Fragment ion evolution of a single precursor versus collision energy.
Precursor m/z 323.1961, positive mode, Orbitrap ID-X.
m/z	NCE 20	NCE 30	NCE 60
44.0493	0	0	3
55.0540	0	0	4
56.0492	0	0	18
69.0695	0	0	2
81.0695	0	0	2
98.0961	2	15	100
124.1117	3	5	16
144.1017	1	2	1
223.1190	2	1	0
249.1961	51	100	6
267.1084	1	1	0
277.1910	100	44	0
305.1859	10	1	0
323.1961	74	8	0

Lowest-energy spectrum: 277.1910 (C16H25N2O2+) on top. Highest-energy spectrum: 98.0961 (C6H12N+) on top.
Ionization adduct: [M+H]+
Which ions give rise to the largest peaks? 305.1859 C17H25N2O3+; 277.1910 C16H25N2O2+; 249.1961 C15H25N2O+; 124.1117 C8H14N+; 98.0961 C6H12N+; 56.0492 C3H6N+
Which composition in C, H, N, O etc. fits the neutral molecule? C17H26N2O4
SMILES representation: CCCC(C(=O)O)N1C(=O)C2CC3CCCCC3N2C(=O)C1C
Proper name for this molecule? Perindoprilat Lactam A
